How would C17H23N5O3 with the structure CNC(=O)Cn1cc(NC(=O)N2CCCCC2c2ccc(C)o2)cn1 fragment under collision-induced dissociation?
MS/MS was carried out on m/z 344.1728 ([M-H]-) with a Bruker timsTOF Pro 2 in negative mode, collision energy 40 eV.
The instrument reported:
94.0660(24)[C6H8N-] 107.0131(103) 120.0814(23)[C8H10N-] 122.0359(56)[C5H4N3O-] 122.0975(977)[C8H12N-] 146.0976(113)[C10H12N-] 148.0770(54)[C9H10NO-] 164.1084(999)[C10H14NO-] 179.0567(20)[C7H7N4O2-]
